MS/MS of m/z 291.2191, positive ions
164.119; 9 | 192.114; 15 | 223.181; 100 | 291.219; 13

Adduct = [M+H]+
Candidate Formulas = C14H31N2O2P (-1.7 ppm), C15H31ClN2O (-2.3 ppm), C16H26N4O (+4.0 ppm), C15H30O5 (+8.6 ppm), C9H23FN10 (+9.3 ppm); 8 CHNOPSFCl formulas within 10 ppm
Formula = C16H26N4O
Fragments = 223.181 C13H23N2O+, 192.114 C10H14N3O+, 164.119 C9H14N3+
Groups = amide; tertiary amine; piperidine; imidazole
Smiles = O=C(CN1CCCCC1c1ncc[nH]1)NC1CCCCC1
Instrument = Bruker timsTOF Pro 2
Collision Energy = 20 eV
